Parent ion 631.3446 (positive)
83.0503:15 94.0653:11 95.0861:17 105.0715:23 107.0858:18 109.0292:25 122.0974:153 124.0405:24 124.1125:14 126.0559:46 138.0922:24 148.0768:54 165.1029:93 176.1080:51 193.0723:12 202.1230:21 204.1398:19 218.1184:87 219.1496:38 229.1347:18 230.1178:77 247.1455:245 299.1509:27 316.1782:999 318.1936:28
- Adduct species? [2M+H]+
- What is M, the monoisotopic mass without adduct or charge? 315.1695
- What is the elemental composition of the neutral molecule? C16H21N5O2
- Connectivity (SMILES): n1(Cc2ccc(C(=O)NC3CCC4(CC3)CC4N)o2)ccnn1
- MS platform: Bruker timsTOF Pro 2
- CE: stepped 20/40/60 eV
- Collision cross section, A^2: 252.9
